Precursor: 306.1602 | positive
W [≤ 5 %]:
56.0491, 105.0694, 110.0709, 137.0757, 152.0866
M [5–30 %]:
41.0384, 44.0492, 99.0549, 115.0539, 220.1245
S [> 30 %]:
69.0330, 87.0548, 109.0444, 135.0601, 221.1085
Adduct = [M+H]+
Formula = C16H20FN3O2
Smiles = N1(C(CNC(=O)C2CC2)Cc2cccc(F)c2)CCNC1=O
Instrument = Orbitrap ID-X
Collision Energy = 60% (normalized)
